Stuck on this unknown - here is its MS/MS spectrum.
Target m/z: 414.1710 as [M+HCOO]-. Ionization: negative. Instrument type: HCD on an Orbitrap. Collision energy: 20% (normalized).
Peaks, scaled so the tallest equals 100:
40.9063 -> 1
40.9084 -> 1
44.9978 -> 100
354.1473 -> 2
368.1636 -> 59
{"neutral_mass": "369.1722", "precursor_ion": "C18H28N3O6S-", "fragments": "368.1636 C17H26N3O4S-", "neutral_losses": "CH2O2 (formic acid from the adduct) to 368.1636", "formula": "C17H27N3O4S", "rdbe": "6", "class": "Benzoic acids and derivatives", "groups": "amide, sulfone, methoxy, tertiary amine, aniline nitrogen, benzene ring, pyrrolidine", "name": "amisulpride", "smiles": "CCN1CCCC1CNC(=O)c1cc(S(=O)(=O)CC)c(N)cc1OC"}
